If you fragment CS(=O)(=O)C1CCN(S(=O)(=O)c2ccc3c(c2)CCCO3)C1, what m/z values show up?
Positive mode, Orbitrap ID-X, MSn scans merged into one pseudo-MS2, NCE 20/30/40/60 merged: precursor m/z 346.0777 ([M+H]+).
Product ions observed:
over 30%: 197.0265 [C9H9O3S+], 105.0698 [C8H9+]
5 to 30%: 79.0541 [C6H7+], 151.0753, 77.0385 [C6H5+], 95.0491, 149.0597, 103.0541 [C8H7+], 148.0426 [C5H10NO2S+], 105.0334 [C7H5O+], 51.0229 [C4H3+]
